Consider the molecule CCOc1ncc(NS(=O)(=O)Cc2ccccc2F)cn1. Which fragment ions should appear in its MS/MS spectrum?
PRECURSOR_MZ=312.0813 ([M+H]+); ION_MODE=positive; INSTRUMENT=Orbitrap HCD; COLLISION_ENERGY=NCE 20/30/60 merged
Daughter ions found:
Big peaks, over 30%: 109.0445, 111.0424, 220.0881, 284.0500, 312.0812
Mid-size peaks, 5 to 30%: 56.0366, 83.0474, 84.0314, 139.0740, 158.0018, 186.0332, 248.1194
